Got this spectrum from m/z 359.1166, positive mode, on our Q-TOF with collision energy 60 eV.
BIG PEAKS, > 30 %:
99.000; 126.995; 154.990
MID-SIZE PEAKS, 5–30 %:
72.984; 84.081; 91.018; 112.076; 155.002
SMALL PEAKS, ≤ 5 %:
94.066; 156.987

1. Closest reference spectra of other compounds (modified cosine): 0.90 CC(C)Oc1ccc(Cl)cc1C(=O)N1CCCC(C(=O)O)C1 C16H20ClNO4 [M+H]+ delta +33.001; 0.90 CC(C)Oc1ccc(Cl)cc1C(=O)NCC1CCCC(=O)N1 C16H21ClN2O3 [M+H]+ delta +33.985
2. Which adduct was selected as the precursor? [M+H]+
3. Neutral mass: 358.1084
4. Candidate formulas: C11H21Cl2FN6O2 (+1.7 ppm), C19H19ClN2O3 (+2.5 ppm), C17H15FN4O4 (+4.4 ppm), C15H23ClF3O2P (+4.7 ppm), C12H24ClN2O6P (+9.1 ppm); 105 CHNOPSFCl formulas within 10 ppm
5. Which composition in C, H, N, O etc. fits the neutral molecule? C19H19ClN2O3
6. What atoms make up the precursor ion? C19H20ClN2O3+
7. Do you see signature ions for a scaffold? 84.081 = tetrahydropyridinium (piperidine type)
8. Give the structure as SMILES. O=C(Nc1ccccc1)C1CCN(C(=O)c2ccc(O)c(Cl)c2)CC1
